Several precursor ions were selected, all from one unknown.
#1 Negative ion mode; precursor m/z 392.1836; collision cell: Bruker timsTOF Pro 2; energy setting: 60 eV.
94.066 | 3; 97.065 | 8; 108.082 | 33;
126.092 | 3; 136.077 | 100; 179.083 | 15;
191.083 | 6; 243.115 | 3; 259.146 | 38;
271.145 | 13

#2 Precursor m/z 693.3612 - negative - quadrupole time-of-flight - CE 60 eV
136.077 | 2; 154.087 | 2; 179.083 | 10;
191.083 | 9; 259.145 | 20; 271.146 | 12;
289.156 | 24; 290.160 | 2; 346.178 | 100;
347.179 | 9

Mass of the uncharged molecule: 347.1854 from 392.1836 as [M+HCOO]-; 347.1842 from 693.3612 as [2M-H]-.
Formula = C18H25N3O4
Fragments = from the [M+HCOO]- precursor, 271.145 C16H19N2O2-, 259.146 C15H19N2O2-, 179.083 C9H11N2O2-, 136.077 C8H10NO-, 108.082 C7H10N-
Smiles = CNC(=O)C12CCOCC1CN(C(=O)c1cc(O)nc(C(C)C)c1)C2
